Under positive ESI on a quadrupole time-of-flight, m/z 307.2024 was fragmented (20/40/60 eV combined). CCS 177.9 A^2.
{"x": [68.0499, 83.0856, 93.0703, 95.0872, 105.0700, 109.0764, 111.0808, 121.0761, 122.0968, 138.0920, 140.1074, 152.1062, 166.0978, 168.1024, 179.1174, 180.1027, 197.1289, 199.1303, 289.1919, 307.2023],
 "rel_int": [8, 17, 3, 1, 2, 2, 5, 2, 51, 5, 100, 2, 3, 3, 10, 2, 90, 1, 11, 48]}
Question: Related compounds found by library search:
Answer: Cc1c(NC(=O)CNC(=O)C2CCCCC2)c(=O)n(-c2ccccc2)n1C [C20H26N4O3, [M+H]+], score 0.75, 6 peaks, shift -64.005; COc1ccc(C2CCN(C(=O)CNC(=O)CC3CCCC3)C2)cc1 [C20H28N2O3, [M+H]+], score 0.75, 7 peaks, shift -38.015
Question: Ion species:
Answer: [M+H]+
Question: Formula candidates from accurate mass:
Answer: C17H26N2O3 (+2.6 ppm), C15H28F2N2S (+3.3 ppm), C10H23FN8O2 (+7.6 ppm), C14H30N2O3S (-8.5 ppm); 14 CHNOPSFCl formulas within 10 ppm
Question: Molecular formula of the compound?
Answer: C17H26N2O3
Question: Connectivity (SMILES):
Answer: O=C(CC1CCCC1)NCC(=O)N1CC2CC3CC2C1C3O
